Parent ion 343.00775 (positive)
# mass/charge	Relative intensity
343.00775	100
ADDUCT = [M+H]+
FORMULA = C16H11BrN2O2
INSTRUMENT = Orbitrap ID-X
COLLISION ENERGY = NCE 20
